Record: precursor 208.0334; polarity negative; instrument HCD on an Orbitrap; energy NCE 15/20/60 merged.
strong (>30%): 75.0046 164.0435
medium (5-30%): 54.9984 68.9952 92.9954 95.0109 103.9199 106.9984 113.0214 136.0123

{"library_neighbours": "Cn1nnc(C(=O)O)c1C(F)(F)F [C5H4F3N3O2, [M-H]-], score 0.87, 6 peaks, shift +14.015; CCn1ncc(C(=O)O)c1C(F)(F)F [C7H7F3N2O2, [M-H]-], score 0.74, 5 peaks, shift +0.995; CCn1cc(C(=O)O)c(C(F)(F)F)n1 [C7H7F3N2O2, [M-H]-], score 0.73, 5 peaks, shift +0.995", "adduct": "[M-H]-", "candidate_formulas": "C11H9ClFN (-0.4 ppm), C6H6F3N3O2 (-2.6 ppm), C9H5F2N3O (+2.9 ppm), C7H10F2NO2P (-5.0 ppm)", "formula": "C6H6F3N3O2", "fragments": "164.0435 C5H5F3N3-; 136.0123 C3HF3N3-; 68.9952 CF3-", "neutral_losses": "CO2 (carbon dioxide) to 164.0435", "rdbe": "4", "smiles": "CCn1nnc(C(=O)O)c1C(F)(F)F"}
